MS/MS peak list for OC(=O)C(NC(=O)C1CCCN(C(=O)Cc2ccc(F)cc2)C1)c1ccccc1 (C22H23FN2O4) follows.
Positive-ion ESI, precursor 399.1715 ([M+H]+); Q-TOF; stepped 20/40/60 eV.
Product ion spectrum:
69.0707(2) = C5H9+
79.0550(3)
84.0816(53) = C5H10N+
106.0657(15) = C7H8N+
109.0453(22) = C7H6F+
112.0762(100) = C6H10NO+
135.0449(3)
220.1142(22) = C13H15FNO+
247.1249(3) = C14H16FN2O+
248.1089(71) = C14H15FNO2+
263.1397(5)
353.1665(48) = C21H22FN2O2+
381.1608(4) = C22H22FN2O3+
399.1720(60) = C22H24FN2O4+
Ion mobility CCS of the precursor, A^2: 188.8
